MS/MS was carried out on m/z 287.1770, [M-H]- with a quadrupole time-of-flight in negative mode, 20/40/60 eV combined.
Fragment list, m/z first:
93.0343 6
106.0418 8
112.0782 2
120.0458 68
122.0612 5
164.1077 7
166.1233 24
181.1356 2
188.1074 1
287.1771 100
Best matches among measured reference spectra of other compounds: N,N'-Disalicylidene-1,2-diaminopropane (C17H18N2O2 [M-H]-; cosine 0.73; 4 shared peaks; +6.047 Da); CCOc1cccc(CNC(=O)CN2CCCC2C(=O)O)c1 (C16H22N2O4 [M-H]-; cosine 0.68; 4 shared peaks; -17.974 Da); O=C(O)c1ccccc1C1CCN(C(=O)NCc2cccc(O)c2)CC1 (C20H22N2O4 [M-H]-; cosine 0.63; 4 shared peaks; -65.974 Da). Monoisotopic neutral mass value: 288.1838. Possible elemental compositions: C17H24N2O2 (+1.7 ppm), C16H29ClO2 (-4.6 ppm), C12H25ClN6 (+4.7 ppm), C10H21FN8O (+7.1 ppm), C14H28N2O2S (-10.0 ppm); 10 CHNOPSFCl formulas within 10 ppm. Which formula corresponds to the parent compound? C17H24N2O2. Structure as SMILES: C(NC(=O)C1(NCc2cccc(O)c2)CCCC1)C1CC1.
